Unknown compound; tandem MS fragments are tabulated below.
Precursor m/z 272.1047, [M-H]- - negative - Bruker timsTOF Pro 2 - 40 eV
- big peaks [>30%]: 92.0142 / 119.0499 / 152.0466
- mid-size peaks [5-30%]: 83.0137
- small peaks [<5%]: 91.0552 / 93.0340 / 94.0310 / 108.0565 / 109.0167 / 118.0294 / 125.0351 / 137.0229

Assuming [M-H]-, what neutral mass results? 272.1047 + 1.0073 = 273.1120 Da.
10 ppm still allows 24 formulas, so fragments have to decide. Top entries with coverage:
C11H16FN3O4 -1.9 ppm, 100%
C14H15N3O3 +2.3 ppm, 100%
C12H20NO4P -3.7 ppm, 99%
C9H16ClN7O +5.5 ppm, 100%
C8H16N7O2P +6.1 ppm, 100%
Candidate C14H15N3O3 preferred (+2.3 ppm, RDBE 9); candidates such as C11H16FN3O4 achieve the same coverage only with more heteroatom kinds.
So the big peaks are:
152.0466 C6H6N3O2-, loss of C8H8O
119.0499 C8H7O-, loss of C6H7N3O2
108.0565 C5H6N3-, loss of C9H8O3
92.0142 C5H2NO-, loss of C9H12N2O2
The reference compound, COC(=O)c1ccc(NC(C)c2cccc(O)c2)nn1, has the formula C14H15N3O3.
